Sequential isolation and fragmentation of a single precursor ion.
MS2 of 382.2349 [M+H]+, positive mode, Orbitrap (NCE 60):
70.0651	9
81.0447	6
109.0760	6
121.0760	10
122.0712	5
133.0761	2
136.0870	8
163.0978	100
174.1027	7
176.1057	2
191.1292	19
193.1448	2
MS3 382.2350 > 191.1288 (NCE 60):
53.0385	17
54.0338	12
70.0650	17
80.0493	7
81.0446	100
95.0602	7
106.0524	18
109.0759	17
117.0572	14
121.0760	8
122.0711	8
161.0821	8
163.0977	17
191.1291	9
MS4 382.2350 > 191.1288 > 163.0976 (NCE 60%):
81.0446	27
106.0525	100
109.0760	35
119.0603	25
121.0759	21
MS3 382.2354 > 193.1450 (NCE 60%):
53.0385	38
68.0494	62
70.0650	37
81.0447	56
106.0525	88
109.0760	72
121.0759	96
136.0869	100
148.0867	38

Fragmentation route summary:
C20H28N7O+ -(C10H13N3O)-> C10H15N4+ -(C2H4)-> C8H11N4+
C20H28N7O+ -(C10H11N3O)-> C10H17N4+
What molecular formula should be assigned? C20H27N7O. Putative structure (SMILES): N1(C(=O)c2nc(C)c(C)c(N3CCC(N)C3)n2)CCn2nc(C3CC3)cc2C1.
